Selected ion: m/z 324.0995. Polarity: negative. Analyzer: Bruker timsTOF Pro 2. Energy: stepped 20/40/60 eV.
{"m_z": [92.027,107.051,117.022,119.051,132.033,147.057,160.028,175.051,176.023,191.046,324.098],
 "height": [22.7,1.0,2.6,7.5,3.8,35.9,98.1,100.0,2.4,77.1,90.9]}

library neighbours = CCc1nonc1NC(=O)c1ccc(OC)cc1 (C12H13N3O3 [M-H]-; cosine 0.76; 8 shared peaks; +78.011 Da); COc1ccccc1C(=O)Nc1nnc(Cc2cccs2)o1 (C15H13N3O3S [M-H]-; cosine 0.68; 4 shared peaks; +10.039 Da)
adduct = [M-H]-
formula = C17H15N3O4
smiles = COc1ccc(-c2nonc2NC(=O)c2cccc(OC)c2)cc1
